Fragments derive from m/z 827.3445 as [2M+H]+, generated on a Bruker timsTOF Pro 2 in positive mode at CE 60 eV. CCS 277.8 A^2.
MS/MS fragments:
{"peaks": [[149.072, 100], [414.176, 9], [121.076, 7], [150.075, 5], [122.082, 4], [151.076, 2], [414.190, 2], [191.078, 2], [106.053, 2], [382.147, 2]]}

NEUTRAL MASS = 413.1675
FORMULA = C18H22F3N5O3
GROUPS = amide, methoxy, piperidine, pyrazole, trifluoromethyl
SMILES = COC1(c2nc(CC(F)(F)F)no2)CCN(C(=O)c2cnn(C)c2C2CC2)CC1
